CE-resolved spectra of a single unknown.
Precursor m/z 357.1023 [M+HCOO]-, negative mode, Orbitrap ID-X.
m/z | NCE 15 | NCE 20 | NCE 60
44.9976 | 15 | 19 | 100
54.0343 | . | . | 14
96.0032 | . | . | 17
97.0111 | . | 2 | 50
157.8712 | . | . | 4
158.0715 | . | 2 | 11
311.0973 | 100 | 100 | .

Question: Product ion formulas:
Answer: 311.0973 C16H15N4OS-; 97.0111 C5H5S-; 54.0343 C3H4N-
Question: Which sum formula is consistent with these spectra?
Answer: C16H16N4OS
Question: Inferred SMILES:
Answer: Cn1nc(-c2ccncc2)cc1CNC(=O)Cc1cccs1
